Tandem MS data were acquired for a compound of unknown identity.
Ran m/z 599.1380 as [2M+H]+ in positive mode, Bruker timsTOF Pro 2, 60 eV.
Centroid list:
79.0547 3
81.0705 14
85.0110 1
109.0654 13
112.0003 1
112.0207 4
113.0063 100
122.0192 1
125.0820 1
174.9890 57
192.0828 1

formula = C13H17NO3S2
smiles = C1CC1C1CC1C(=O)NCc1ccc(S(C)(=O)=O)s1
